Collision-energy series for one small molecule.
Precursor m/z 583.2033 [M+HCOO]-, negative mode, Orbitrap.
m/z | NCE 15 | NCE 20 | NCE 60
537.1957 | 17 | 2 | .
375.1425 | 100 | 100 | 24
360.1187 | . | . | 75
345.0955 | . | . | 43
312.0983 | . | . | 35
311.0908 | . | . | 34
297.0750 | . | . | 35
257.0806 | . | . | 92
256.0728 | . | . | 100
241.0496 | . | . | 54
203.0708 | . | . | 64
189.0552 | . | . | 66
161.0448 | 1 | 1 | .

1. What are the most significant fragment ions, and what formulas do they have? 537.1957 C26H33O12-, 360.1187 C19H20O7-, 345.0955 C18H17O7-, 312.0983 C18H16O5-, 311.0908 C18H15O5-, 297.0750 C17H13O5-, 257.0806 C15H13O4-, 256.0728 C15H12O4-
2. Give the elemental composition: C26H34O12
3. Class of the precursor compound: Lignans, neolignans and related compounds / Lignan glycosides
4. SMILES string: COc1cc2c(cc1O)C(c1ccc(OC3OC(CO)C(O)C(O)C3O)c(OC)c1)C(CO)C(O)(CO)C2
5. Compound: (+)-Cycloolivil glucoside
